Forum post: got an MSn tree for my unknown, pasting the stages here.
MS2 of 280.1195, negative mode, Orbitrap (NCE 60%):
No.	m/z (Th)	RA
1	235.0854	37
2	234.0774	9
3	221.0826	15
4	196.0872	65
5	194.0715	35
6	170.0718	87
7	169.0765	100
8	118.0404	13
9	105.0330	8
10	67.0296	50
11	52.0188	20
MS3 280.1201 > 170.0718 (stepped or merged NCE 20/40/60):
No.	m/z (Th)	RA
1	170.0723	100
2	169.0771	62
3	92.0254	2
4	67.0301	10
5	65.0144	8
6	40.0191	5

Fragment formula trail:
C15H14N5O- -(C5H6N2O)-> C10H8N3-
- Determine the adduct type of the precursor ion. [M-H]-
- Provide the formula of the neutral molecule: C15H15N5O
- Elucidated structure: OCCn1cc(Nc2ccnc(-c3ccccc3)n2)cn1
